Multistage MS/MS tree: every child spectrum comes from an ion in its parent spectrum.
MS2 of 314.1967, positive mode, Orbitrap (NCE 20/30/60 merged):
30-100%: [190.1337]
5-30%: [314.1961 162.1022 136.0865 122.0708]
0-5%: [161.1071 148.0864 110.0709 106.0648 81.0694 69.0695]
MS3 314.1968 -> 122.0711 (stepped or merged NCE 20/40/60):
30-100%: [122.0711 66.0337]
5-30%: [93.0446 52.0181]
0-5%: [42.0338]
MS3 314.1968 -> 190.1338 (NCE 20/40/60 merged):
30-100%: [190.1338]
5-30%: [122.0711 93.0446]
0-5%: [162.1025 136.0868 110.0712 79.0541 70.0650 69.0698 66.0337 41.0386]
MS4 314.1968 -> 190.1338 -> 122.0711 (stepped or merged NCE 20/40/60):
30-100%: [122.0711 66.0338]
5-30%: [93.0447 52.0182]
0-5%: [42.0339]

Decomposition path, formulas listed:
C17H24N5O+ -(C11H16N2O)-> C6H8N3+
C17H24N5O+ -(C6H8N2O)-> C11H16N3+ -(C5H8)-> C6H8N3+
Which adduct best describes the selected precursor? [M+H]+. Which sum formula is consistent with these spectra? C17H23N5O. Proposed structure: Cc1cc(N2CCC(COc3ncnc(C)c3C)CC2)ncn1.
